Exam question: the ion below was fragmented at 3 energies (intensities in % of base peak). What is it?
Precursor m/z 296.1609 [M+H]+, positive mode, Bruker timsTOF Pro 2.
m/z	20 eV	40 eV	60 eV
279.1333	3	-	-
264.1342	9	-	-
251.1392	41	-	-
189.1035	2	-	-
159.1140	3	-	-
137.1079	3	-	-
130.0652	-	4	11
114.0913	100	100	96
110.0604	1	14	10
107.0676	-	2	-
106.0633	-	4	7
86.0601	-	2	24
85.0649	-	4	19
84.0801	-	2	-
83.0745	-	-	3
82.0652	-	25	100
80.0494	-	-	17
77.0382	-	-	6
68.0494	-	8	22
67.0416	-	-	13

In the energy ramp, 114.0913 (C6H12NO+) starts as the base peak and 82.0652 (C5H8N+) ends as it.
FRAGMENTS	251.1392 C13H19N2O3+; 114.0913 C6H12NO+; 110.0604 C6H8NO+; 86.0601 C4H8NO+; 85.0649 C5H9O+; 82.0652 C5H8N+; 80.0494 C5H6N+; 68.0494 C4H6N+
FORMULA	C14H21N3O4
SMILES	Cc1onc(C)c1CC(=O)N1CCCC1(COC)C(N)=O
